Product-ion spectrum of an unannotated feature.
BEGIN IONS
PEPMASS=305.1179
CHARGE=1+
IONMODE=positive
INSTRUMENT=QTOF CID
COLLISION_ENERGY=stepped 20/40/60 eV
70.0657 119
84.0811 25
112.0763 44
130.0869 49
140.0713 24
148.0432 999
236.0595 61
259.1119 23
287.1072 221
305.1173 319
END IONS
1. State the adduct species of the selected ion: [M+H]+
2. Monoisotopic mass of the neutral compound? 304.1093
3. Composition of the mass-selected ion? C12H21N2O5S+
4. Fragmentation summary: 287.1072 C12H19N2O4S+; 148.0432 C5H10NO2S+; 70.0657 C4H8N+
5. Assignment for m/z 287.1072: C12H19N2O4S+
6. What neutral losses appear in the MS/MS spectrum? H2O (water) to 287.1072
7. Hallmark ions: 84.0811 = tetrahydropyridinium (piperidine type); 70.0657 = pyrrolinium (proline/pyrrolidine immonium)
8. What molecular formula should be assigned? C12H20N2O5S
9. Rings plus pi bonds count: 4
10. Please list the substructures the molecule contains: carboxylic acid, amide, sulfonamide, piperidine, pyrrolidine
11. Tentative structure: S(C)(=O)(=O)N1CCCC1C(=O)N1CCCC(C(=O)O)C1
12. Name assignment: 1-(1-methanesulfonylpyrrolidine-2-carbonyl)piperidine-3-carboxylic acid
